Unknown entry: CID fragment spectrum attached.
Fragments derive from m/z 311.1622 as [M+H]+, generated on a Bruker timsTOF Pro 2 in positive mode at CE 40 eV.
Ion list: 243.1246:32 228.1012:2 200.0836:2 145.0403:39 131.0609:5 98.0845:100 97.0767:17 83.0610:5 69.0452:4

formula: C16H18N6O
smiles: CN1CCN(C(=O)c2n[nH]c3ccccc23)CC1c1ncc[nH]1
